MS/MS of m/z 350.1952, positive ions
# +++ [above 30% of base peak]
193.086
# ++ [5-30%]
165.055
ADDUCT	[M+H]+
NEUTRAL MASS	349.1889
FORMULA	C19H27NO5
PRECURSOR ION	C19H28NO5+
RDBE	7
GROUPS	ester, amide, benzene ring, piperidine
SMILES	CCOC(=O)C1CCCN(C(=O)c2ccc(OCC)c(OCC)c2)C1
INSTRUMENT	Orbitrap ID-X
COLLISION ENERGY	NCE 30
